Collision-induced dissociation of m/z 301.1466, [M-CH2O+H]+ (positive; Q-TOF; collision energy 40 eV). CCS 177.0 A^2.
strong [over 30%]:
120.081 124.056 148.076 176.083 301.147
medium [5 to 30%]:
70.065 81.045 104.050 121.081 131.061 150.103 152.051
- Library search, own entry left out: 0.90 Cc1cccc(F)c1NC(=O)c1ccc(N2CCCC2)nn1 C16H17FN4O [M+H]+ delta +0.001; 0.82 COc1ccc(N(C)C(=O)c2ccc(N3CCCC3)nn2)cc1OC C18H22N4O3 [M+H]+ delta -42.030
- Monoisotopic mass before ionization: 330.1492
- Which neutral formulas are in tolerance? C14H20F2N4O3 (-1.4 ppm), C17H19FN4O2 (+2.1 ppm), C9H26N6O3S2 (-2.7 ppm), C12H17F3N8 (-8.9 ppm), C15H29Cl2FO2 (-9.0 ppm); 50 CHNOPSFCl formulas within 10 ppm
- Candidate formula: C17H19FN4O2
- Which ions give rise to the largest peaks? 176.083 C9H10N3O+, 152.051 C8H7FNO+, 148.076 C9H10NO+, 124.056 C7H7FN+, 120.081 C8H10N+
- Compound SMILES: Cn1ccc(NC(=O)C2CCN(C(=O)c3ccc(F)cc3)CC2)n1
